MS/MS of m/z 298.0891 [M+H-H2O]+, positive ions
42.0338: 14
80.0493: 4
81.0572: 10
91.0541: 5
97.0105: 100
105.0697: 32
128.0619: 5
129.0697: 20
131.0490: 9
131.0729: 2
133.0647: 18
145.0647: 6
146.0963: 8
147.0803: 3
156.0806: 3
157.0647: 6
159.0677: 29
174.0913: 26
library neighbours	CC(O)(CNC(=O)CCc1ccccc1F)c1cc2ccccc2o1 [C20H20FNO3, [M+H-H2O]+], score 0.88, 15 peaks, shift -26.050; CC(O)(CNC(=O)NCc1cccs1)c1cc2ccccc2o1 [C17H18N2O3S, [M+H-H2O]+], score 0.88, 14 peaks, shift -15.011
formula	C17H17NO3S
fragments	159.0677 C10H9NO+; 105.0697 C8H9+; 97.0105 C5H5S+
smiles	CC(O)(CNC(=O)Cc1ccsc1)c1cc2ccccc2o1
instrument	Orbitrap ID-X
collision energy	NCE 60%
